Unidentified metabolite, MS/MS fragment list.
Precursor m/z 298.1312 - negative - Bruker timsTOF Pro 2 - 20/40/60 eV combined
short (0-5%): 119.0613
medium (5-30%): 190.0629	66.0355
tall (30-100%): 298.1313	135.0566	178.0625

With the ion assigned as [M-H]-, the free molecule has mass 298.1312 + 1.0073 = 299.1385.
Formula: C15H17N5O2, +0.8 ppm, RDBE 10 (one of 25 candidates at 10 ppm).
Fragment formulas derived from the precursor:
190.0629 C9H8N3O2-, loss of C6H8N2
178.0625 C8H8N3O2-, loss of C7H8N2
135.0566 C7H7N2O-, loss of C8H9N3O
66.0355 C4H4N-, loss of C11H12N4O2
Fragment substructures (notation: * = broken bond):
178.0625 *N(*)C(=O)c1cc(=O)[nH]c(C2CC2)n1
135.0566 *c1cc(=O)[nH]c(C2CC2)n1
66.0355 *C1CCCN1*
The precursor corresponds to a C15H17N5O2 species with structure O=C(c1cc(=O)[nH]c(C2CC2)n1)N1CCCC1c1ncc[nH]1.
